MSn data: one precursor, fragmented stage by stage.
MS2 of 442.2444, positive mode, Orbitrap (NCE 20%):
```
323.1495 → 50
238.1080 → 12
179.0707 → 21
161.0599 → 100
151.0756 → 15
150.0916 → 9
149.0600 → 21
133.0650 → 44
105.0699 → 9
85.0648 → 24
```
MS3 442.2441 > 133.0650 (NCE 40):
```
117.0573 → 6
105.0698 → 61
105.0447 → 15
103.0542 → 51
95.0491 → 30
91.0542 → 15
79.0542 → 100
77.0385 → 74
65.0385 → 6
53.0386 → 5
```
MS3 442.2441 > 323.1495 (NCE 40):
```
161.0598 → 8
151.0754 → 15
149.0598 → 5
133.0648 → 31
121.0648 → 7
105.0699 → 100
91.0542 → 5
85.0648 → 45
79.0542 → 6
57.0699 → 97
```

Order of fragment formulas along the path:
C22H36NO8+ -(C13H27NO7)-> C9H9O+
C22H36NO8+ -(C5H13NO2)-> C17H23O6+
Precursor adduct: [M+NH4]+
What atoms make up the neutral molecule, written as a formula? C22H32O8
Metabolite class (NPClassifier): Terpenoids; Monoterpenoids
Identity: Didrovaltrate
Elucidated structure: O(C(C)=O)C1CC2C(COC(=O)CC(C)C)=COC(OC(=O)CC(C)C)C2C12CO2
